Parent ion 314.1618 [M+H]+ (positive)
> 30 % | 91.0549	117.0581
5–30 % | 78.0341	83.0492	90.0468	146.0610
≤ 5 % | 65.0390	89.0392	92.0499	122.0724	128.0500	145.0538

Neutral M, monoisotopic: 313.1539. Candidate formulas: C10H25Cl2N7 (-1.0 ppm), C16H19N5O2 (+2.1 ppm), C11H20ClN9 (+4.8 ppm); 28 CHNOPSFCl formulas within 10 ppm. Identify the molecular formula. C16H19N5O2. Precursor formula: C16H20N5O2+. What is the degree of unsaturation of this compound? 10. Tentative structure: O=C(NCC1CCOC1c1ncn[nH]1)c1cccnc1C1CC1. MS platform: Bruker timsTOF Pro 2. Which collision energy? 60 eV. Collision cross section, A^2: 175.6.
